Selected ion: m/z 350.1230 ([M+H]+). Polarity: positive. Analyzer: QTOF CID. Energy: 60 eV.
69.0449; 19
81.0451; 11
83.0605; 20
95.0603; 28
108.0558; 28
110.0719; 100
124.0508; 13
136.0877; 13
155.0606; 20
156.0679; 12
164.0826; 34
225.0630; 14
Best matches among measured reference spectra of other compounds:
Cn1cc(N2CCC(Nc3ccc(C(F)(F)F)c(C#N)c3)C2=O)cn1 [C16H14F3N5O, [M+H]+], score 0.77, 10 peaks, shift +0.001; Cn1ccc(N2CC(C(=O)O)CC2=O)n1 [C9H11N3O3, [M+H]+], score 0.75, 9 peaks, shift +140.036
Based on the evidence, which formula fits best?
C16H14F3N5O
Identify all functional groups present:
lactam; aniline nitrogen; nitrile; benzene ring; pyrazole; trifluoromethyl
Enter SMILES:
n1cc(N2CCC(Nc3ccc(C(F)(F)F)cc3C#N)C2=O)cn1C
Identity:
2-{[1-(1-methyl-1H-pyrazol-4-yl)-2-oxopyrrolidin-3-yl]amino}-5-(trifluoromethyl)benzonitrile
